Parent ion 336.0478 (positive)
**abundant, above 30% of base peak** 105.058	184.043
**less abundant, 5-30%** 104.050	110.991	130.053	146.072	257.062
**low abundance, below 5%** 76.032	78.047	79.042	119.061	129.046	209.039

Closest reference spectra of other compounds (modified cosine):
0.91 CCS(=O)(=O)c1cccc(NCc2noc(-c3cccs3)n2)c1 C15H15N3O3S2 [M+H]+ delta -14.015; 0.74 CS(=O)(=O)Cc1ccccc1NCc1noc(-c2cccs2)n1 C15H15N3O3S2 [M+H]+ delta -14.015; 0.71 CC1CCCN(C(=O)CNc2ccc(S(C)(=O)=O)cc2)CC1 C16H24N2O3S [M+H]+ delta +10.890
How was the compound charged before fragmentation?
[M+H]+
Empirical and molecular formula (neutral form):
C14H13N3O3S2
Note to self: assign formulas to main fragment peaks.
184.043 C8H10NO2S+, 110.991 C5H3OS+, 105.058 C7H7N+
Anyone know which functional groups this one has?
sulfone; aniline nitrogen; benzene ring; thiophene
Structure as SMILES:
CS(=O)(=O)c1cccc(NCc2noc(-c3cccs3)n2)c1
Known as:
3-methanesulfonyl-N-{[5-(thiophen-2-yl)-1,2,4-oxadiazol-3-yl]methyl}aniline
MS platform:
Bruker timsTOF Pro 2
Collision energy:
20/40/60 eV combined
Collision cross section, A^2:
168.2
